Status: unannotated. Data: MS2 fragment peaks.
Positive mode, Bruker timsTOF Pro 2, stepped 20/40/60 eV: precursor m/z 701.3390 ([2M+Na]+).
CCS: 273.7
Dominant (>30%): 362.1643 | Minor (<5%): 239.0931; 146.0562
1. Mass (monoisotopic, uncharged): 339.1747
2. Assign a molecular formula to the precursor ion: C40H44F2N6NaO2+
3. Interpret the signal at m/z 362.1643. C20H22FN3NaO+
4. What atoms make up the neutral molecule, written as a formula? C20H22FN3O
5. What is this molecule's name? 1-{2-[1-(4-fluorophenyl)-1H-imidazol-2-yl]-3,3-dimethylazetidin-1-yl}-4-methylpent-2-yn-1-one
6. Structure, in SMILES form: n1ccn(-c2ccc(F)cc2)c1C1N(C(=O)C#CC(C)C)CC1(C)C
